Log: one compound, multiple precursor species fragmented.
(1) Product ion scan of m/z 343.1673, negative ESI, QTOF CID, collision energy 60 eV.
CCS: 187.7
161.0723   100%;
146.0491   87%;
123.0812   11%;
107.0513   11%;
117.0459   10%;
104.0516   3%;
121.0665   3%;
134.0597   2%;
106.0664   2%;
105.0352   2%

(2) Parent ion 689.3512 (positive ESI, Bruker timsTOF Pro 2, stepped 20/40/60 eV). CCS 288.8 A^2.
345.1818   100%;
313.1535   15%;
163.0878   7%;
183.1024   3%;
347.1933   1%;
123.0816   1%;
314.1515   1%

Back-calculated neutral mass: 344.1746 from 343.1673 as [M-H]-; 344.1720 from 689.3512 as [2M+H]+.
Molecular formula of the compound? C19H24N2O4. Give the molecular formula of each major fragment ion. from the [M-H]- precursor, 161.0723 C9H9N2O-, 146.0491 C8H6N2O-, 123.0812 C8H11O-, 117.0459 C7H5N2-, 107.0513 C7H7O-. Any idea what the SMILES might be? COC(=O)CC1(CC(=O)Nc2cccc3c2CN(C)C3=O)CCCC1.
